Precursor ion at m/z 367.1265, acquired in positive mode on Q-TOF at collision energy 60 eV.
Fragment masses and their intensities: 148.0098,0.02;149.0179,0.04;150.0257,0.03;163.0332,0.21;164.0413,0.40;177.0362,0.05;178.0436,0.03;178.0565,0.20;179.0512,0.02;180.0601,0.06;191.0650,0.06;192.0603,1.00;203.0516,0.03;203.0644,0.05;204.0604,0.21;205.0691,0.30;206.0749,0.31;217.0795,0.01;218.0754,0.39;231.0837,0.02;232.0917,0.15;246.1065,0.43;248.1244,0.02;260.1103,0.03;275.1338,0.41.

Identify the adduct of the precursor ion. [M+H]+. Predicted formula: C16H22N4O2S2. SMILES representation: CCc1cc2c(N3CCC(N4CCCS4(=O)=O)CC3)ncnc2s1.
